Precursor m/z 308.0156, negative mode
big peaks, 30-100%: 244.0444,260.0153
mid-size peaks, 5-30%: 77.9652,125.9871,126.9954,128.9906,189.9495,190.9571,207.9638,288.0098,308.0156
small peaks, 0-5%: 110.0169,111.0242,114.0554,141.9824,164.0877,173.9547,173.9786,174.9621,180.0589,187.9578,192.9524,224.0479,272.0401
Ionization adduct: [M-H]-. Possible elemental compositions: C14H10Cl2FN3 (-2.3 ppm), C11H13ClFNO4S (-2.9 ppm), C8H12F4NO3PS (+5.5 ppm); 72 CHNOPSFCl formulas within 10 ppm. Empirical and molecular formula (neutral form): C11H13ClFNO4S. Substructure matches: carboxylic acid, sulfonamide, benzene ring, aryl fluoride, aryl chloride. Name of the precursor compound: (2R)-2-(2-chloro-6-fluorobenzenesulfonamido)-3-methylbutanoic acid. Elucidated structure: S(=O)(=O)(NC(C(=O)O)C(C)C)c1c(F)cccc1Cl. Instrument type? Bruker timsTOF Pro 2. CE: 20/40/60 eV combined. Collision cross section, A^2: 221.5.
